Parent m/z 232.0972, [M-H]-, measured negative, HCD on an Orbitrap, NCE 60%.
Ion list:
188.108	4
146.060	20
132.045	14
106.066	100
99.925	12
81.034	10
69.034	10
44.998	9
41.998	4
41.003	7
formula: C13H15NO3
smiles: c1(C)ccccc1N1CC(C(=O)O)CCC1=O
